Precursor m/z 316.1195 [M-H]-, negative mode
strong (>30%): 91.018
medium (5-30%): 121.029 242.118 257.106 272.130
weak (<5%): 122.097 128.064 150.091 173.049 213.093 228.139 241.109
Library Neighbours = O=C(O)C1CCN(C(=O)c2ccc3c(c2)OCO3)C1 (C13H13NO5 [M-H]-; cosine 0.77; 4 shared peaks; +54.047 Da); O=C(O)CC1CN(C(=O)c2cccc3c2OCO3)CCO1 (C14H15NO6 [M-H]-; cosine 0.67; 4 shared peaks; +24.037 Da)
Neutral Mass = 317.1263
Formula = C17H19NO5
Fragments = 272.130 C16H18NO3-, 242.118 C15H16NO2-, 91.018 C6H3O-
Smiles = c1ccc2c(c1C(=O)N1CCC(C(=O)O)C3CCCC31)OCO2
Name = 1-(1,3-dioxaindane-4-carbonyl)-octahydro-1H-cyclopenta[b]pyridine-4-carboxylic acid
Instrument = Bruker timsTOF Pro 2
Collision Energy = 40 eV
Ccs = 181.0
